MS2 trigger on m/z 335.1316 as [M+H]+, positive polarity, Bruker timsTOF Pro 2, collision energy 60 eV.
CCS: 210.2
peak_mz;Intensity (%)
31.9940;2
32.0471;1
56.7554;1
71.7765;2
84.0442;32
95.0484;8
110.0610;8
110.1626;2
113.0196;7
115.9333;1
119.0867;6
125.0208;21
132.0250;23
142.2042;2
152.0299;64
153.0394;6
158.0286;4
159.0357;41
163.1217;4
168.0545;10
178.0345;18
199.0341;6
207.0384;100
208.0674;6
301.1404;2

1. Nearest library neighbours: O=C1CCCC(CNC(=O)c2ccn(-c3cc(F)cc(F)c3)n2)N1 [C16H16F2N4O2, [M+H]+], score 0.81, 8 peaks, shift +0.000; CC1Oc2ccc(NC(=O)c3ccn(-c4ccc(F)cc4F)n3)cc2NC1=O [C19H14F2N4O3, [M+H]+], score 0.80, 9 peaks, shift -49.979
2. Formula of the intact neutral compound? C16H16F2N4O2
3. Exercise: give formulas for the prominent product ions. 208.0674 C10H8F2N3+; 207.0384 C10H5F2N2O+; 178.0345 C9H4F2N2+; 159.0357 C9H4FN2+; 113.0196 C6H3F2+; 95.0484 C6H7O+; 84.0442 C4H6NO+
4. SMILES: O=C1CCC(NC(=O)c2ccn(-c3cc(F)cc(F)c3)n2)CCN1
